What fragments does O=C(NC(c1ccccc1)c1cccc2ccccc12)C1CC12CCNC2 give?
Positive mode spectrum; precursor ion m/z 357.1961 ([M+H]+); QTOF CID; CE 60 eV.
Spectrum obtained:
Mass	RA
201.070	24
202.078	999
215.086	464
216.093	296
217.101	196
CCS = 192.6
